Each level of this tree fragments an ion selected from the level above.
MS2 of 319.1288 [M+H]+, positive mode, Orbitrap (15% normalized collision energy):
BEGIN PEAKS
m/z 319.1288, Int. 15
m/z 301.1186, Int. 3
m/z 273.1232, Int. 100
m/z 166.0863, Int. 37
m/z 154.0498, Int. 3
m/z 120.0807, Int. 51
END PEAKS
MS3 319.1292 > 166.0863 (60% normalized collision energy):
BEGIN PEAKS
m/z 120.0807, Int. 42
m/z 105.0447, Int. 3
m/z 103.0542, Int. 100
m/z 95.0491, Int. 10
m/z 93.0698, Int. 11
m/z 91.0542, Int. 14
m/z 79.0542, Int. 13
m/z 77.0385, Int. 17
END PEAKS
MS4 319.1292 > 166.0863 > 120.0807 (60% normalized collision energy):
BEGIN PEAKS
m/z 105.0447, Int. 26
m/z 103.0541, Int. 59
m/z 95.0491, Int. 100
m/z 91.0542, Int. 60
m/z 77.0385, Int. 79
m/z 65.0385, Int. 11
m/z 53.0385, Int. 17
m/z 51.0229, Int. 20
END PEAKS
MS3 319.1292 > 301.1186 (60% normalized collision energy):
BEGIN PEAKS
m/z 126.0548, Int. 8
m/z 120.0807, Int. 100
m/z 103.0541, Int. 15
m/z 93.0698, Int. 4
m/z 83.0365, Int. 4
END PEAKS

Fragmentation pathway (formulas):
C16H19N2O5+ -(C7H7NO3)-> C9H12NO2+ -(CH2O2)-> C8H10N+
C16H19N2O5+ -(H2O)-> C16H17N2O4+
formula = C16H18N2O5
smiles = C(=O)(CCc1cc(OC)no1)NC(Cc1ccccc1)C(=O)O
